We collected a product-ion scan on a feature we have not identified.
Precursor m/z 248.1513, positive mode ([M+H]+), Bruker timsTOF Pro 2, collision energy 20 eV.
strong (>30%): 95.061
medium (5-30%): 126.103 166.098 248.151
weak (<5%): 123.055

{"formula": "C12H17N5O", "smiles": "c1cnc(CN(C)C(=O)Cn2cc(C)cn2)n1C"}
